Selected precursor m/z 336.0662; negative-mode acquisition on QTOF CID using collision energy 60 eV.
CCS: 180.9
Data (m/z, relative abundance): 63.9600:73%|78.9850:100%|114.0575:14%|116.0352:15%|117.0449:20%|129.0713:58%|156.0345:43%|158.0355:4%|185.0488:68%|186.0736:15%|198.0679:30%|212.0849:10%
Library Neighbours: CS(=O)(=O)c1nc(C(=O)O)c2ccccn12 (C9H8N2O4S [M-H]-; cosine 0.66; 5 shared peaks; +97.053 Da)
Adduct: [M-H]-
Candidate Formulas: C14H15N3O5S (+0.7 ppm), C10H14F2N5O4P (-5.0 ppm), C13H18F2NO3PS (+6.4 ppm), C11H16ClF4NO4 (+9.1 ppm); 93 CHNOPSFCl formulas within 10 ppm
Formula: C14H15N3O5S
Smiles: CS(=O)(=O)c1nc(C(=O)N2CCCC2C(=O)O)c2ccccn12
